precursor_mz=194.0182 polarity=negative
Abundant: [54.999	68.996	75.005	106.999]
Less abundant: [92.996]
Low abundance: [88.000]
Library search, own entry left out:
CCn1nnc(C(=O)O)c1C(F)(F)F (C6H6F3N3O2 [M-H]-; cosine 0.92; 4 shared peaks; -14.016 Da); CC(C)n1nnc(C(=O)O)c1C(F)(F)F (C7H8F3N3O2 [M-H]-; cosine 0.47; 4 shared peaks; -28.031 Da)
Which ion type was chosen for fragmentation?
[M-H]-
Best-fit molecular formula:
C5H4F3N3O2
Which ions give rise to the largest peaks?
68.996 CF3-
Key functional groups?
carboxylic acid; trifluoromethyl
SMILES:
Cn1nnc(C(=O)O)c1C(F)(F)F
Proper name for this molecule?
1-methyl-5-(trifluoromethyl)-1H-1,2,3-triazole-4-carboxylic acid
MS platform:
Orbitrap ID-X
Energy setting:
NCE 60%
